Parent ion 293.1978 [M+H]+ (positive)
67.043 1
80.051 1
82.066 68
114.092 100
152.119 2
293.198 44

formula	C15H24N4O2
fragments	114.092 C6H12NO+; 82.066 C5H8N+
smiles	COC1CC(C(=O)Nc2cc(C3CCCC3)[nH]n2)N(C)C1
instrument	Bruker timsTOF Pro 2
collision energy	stepped 20/40/60 eV
ccs	174.9
